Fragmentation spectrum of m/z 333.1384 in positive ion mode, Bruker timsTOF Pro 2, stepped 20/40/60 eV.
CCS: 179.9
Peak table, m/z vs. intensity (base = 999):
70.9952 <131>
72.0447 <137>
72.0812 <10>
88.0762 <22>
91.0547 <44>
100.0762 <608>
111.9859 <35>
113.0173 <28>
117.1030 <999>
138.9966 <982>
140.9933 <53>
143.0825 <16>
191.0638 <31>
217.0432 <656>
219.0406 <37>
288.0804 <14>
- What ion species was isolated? [M+H]+
- Which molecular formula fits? C16H20N4O2S
- Fragmentation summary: 217.0432 C11H9N2OS+; 138.9966 C5H3N2OS+; 117.1030 C5H13N2O+
- Which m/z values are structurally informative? 91.0547 = benzyl/tropylium
- Which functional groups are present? amide; urea; benzene ring; thiazole
- Can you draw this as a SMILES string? CN(C)C(=O)CCNC(=O)Nc1nc(Cc2ccccc2)cs1
